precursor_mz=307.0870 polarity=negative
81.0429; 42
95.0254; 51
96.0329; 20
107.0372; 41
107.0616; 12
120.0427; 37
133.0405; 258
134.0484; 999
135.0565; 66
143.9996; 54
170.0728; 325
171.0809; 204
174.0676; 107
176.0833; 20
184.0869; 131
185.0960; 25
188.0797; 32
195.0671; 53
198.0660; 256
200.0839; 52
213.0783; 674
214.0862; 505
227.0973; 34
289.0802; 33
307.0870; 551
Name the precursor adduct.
[M-H]-
Assigned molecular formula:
C13H16N4O3S
Assigned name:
4-(1-ethyl-2-methyl-1H-imidazole-4-sulfonamido)benzamide
Which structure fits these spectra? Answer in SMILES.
CCn1cc(S(=O)(=O)Nc2ccc(C(N)=O)cc2)nc1C
Instrument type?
Bruker timsTOF Pro 2
Which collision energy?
40 eV
CCS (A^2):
173.2
